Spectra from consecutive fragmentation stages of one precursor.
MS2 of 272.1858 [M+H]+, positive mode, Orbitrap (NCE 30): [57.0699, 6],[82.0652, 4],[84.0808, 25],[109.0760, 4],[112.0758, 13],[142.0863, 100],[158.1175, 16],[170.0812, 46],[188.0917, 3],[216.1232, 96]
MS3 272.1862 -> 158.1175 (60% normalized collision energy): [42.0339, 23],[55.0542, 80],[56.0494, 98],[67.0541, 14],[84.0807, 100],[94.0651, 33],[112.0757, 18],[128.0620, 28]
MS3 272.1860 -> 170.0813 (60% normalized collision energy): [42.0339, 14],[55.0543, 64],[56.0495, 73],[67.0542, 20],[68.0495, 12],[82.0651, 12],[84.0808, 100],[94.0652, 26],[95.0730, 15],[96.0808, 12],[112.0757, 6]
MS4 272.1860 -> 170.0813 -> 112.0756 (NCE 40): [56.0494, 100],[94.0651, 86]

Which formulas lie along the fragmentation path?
C14H26NO4+ -(C6H10O2)-> C8H16NO2+
C14H26NO4+ -(C6H14O)-> C8H12NO3+ -(C2H2O2)-> C6H10NO+
Formula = C14H25NO4
Smiles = CCOC(=O)C1CCN(C(=O)COC(C)CC)CC1
